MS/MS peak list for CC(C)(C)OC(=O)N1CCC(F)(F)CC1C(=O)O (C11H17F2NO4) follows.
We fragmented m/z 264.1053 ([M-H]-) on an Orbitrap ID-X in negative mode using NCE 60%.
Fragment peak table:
57.0343 677 (C3H5O-); 73.0657 560 (C4H9O-); 78.0348 196; 80.0505 229 (C5H6N-); 83.0301 117 (C5H4F-); 96.0254 198 (C5H3FN-); 96.0455 62 (C5H6NO-); 98.0411 999 (C5H5FN-); 106.0299 177; 122.0248 56 (C6H4NO2-); 124.0405 44 (C6H6NO2-); 142.0310 53 (C6H5FNO2-); 144.0467 331 (C6H7FNO2-); 164.0530 231 (C6H8F2NO2-); 170.0261 139 (C7H5FNO3-); 190.0323 74 (C7H6F2NO3-)
